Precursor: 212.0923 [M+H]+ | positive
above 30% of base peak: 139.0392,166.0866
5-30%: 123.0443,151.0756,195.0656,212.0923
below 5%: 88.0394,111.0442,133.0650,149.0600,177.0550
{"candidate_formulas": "C10H13NO4 (+2.7 ppm), C7H14FNO5 (-2.7 ppm), C11H9N5 (-3.7 ppm), C8H15F2NOS (+3.7 ppm)", "formula": "C10H13NO4", "fragments": "195.0656 C10H11O4+, 166.0866 C9H12NO2+, 151.0756 C9H11O2+, 123.0443 C7H7O2+", "neutral_losses": "H3N (ammonia) to 195.0656; CH2O2 (formic acid (or H2O + CO)) to 166.0866", "class": "Phenylpropanoids and polyketides > Phenylpropanoic acids", "groups": "carboxylic acid, phenol, primary amine, benzene ring", "smiles": "CC(N)(Cc1ccc(O)c(O)c1)C(=O)O", "name": "methyldopa", "instrument": "Orbitrap ID-X", "collision_energy": "20% (normalized)"}
